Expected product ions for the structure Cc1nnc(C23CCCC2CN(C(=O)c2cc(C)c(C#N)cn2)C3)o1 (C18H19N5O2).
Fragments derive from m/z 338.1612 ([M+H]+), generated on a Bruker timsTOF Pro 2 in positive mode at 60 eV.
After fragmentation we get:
MZ: 135.0557 117.0450 109.0652 108.0817 90.0342 81.0702
norm. int.: 4 100 3 3 38 2
